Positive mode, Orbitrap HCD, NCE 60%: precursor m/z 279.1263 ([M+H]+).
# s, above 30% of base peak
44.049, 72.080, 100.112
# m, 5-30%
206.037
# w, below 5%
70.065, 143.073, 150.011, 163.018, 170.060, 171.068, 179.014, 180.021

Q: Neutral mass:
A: 278.1186
Q: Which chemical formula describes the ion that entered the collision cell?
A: C15H20ClN2O+
Q: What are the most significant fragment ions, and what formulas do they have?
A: 206.037 C11H9ClNO+, 180.021 C9H7ClNO+, 100.112 C6H14N+, 72.080 C4H10N+, 44.049 C2H6N+
Q: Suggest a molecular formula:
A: C15H19ClN2O
Q: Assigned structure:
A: CCN(CC)CCOc1ccc(Cl)c2cccnc12
